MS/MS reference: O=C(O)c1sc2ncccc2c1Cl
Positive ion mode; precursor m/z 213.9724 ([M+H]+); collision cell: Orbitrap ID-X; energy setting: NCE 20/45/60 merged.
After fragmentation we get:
213.9726  100 C8H5ClNO2S+
169.9828  61 C7H5ClNS+
135.0137  55 C7H5NS+
134.0059  8 C7H4NS+
108.0026  7
126.0104  6
106.9948  2
91.0414  2
90.0336  2
142.9717  2
